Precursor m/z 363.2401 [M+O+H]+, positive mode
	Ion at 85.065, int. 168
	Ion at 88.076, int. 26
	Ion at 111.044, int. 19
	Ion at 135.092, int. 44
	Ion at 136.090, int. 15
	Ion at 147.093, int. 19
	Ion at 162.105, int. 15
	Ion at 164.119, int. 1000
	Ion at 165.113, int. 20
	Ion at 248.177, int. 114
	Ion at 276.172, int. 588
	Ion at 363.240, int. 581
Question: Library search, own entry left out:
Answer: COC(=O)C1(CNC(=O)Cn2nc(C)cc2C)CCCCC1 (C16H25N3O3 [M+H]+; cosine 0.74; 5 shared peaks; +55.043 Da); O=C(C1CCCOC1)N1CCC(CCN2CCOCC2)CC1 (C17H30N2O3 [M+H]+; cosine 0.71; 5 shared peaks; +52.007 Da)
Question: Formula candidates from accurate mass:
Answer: C19H30N4O2 (+3.0 ppm), C14H30F4N4O (+6.7 ppm), C14H28F2N8 (-7.5 ppm), C24H30N2 (-8.6 ppm); 15 CHNOPSFCl formulas within 10 ppm
Question: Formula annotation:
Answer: C19H30N4O2
Question: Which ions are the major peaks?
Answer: 276.172 C15H22N3O2+; 248.177 C14H22N3O+; 164.119 C9H14N3+; 135.092 C8H11N2+; 85.065 C5H9O+
Question: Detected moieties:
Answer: amide, tertiary amine, piperidine, pyrrolidine, pyrazole
Question: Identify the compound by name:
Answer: rac-1-[(2R,3S)-3-methyloxolane-2-carbonyl]-3-{4-[(pyrrolidin-1-yl)methyl]-1H-pyrazol-5-yl}piperidine
Question: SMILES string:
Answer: C1CCCN1Cc1cn[nH]c1C1CCCN(C(=O)C2OCCC2C)C1
Question: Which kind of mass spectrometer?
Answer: Bruker timsTOF Pro 2
Question: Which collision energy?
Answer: 20/40/60 eV combined
Question: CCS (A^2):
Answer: 183.5
